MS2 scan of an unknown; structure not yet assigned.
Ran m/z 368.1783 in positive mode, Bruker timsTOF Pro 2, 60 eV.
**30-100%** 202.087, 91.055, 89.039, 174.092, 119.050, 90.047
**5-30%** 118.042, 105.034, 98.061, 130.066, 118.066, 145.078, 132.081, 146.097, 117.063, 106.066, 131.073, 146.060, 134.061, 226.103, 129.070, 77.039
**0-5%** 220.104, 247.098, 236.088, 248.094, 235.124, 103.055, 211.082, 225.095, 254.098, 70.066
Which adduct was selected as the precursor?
[M+H]+
Identify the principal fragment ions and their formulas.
202.087 C12H12NO2+, 174.092 C11H12NO+, 119.050 C8H7O+
What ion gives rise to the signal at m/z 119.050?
C8H7O+
What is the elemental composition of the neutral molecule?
C21H22FN3O2
Substructures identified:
amide; lactam; secondary amine; benzene ring; aryl fluoride
SMILES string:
O=C(Nc1ccc2c(c1F)CCNC2)c1ccc(CN2CCCC2=O)cc1
Identified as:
N-(5-fluoro-1,2,3,4-tetrahydroisoquinolin-6-yl)-4-[(2-oxopyrrolidin-1-yl)methyl]benzamide
